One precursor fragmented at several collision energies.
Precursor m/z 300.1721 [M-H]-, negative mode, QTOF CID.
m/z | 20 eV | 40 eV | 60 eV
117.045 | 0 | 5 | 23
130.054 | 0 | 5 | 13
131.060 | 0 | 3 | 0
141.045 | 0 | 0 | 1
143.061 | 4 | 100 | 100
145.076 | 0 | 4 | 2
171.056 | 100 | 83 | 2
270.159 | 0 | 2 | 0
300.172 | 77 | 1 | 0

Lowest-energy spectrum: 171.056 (C10H7N2O-) on top. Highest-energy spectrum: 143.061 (C9H7N2-) on top.
Q: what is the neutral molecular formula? C17H23N3O2. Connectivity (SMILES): O=C(CCc1nc2ccccc2[nH]1)N1CCCCCC1CO.
